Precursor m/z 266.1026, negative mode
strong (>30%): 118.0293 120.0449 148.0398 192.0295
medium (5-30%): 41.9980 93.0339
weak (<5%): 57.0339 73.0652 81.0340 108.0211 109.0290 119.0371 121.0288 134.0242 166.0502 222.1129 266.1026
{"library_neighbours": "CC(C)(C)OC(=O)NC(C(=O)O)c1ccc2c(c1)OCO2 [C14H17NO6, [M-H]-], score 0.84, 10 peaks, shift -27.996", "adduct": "[M-H]-", "neutral_mass": "267.1107", "candidate_formulas": "C8H18ClN5O3 (+0.2 ppm), C7H18N5O4P (+0.9 ppm), C13H17NO5 (-3.0 ppm); 6 CHNOPSFCl formulas within 5 ppm", "formula": "C13H17NO5", "fragments": "192.0295 C9H6NO4-; 166.0502 C8H8NO3-; 148.0398 C8H6NO2-; 120.0449 C7H6NO-; 118.0293 C7H4NO-; 93.0339 C6H5O-; 57.0339 C3H5O-; 41.9980 CNO-", "diagnostic_ions": "41.9980 = cyanate", "rdbe": "6", "groups": "carboxylic acid; phenol; carbamate; benzene ring", "smiles": "CC(C)(C)OC(=O)NC(C(=O)O)c1ccc(O)cc1", "instrument": "Orbitrap ID-X", "collision_energy": "NCE 15/20/60 merged"}
